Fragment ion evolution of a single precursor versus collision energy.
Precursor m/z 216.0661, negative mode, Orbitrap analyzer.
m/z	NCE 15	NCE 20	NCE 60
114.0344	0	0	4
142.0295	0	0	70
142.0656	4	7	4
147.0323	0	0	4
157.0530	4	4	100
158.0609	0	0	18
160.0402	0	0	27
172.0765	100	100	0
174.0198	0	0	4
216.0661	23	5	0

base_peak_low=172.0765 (C11H10NO-); base_peak_high=157.0530 (C10H7NO-)
1. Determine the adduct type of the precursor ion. [M-H]-
2. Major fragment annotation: 172.0765 C11H10NO-; 160.0402 C9H6NO2-; 158.0609 C10H8NO-; 157.0530 C10H7NO-; 142.0295 C9H4NO-
3. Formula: C12H11NO3
4. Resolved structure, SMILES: COc1ccc2nc(C)cc(C(=O)O)c2c1
